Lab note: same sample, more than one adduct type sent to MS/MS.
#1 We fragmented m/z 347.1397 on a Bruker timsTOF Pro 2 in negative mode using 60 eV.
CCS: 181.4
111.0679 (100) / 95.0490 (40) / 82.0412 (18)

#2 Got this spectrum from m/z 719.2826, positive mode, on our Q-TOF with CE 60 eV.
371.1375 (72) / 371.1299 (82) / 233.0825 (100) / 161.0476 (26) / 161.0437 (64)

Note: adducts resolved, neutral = 348.1470 from 347.1397 as [M-H]-, 348.1467 from 719.2826 as [2M+Na]+.
FORMULA: C16H21ClN6O
FRAGMENTS: from the [M-H]- precursor, 111.0679 C4H7N4-; 95.0490 C6H7O-; 82.0412 C3H4N3-
SMILES: O=C(NCc1nc(C)n[nH]1)NCC1CCN(c2ccccc2Cl)C1
